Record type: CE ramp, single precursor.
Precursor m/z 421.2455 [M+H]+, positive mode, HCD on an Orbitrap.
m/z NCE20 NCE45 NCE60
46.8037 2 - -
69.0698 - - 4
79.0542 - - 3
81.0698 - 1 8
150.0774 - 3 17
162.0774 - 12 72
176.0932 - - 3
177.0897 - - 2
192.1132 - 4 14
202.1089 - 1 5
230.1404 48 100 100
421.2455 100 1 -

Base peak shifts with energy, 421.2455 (C22H29N8O+) first, then 230.1404 (C12H16N5+) at the top of the ramp.
FRAGMENTS: 230.1404 C12H16N5+; 192.1132 C10H14N3O+; 162.0774 C7H8N5+; 150.0774 C6H8N5+
FORMULA: C22H28N8O
SMILES: Cc1cc(N2CCC(COc3ccc4nc(C(C)(C)C)cn4n3)CC2)n2ncnc2n1
